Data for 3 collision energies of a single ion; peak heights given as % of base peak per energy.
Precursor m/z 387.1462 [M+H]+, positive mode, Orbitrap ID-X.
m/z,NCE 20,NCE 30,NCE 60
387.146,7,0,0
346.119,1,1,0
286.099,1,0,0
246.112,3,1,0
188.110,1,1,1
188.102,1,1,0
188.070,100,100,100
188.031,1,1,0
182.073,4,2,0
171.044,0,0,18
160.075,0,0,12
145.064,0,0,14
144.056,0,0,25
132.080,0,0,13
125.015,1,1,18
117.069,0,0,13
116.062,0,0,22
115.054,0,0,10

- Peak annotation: 188.070 C11H10NO2+, 171.044 C11H7O2+, 160.075 C10H10NO+, 145.064 C10H9O+, 132.080 C9H10N+, 125.015 C7H6Cl+, 117.069 C9H9+, 116.062 C9H8+
- Determine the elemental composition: C21H23ClN2O3
- Structure, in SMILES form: O=C1CCCc2cc(C(=O)N(CCCO)Cc3cccc(Cl)c3)ccc2N1
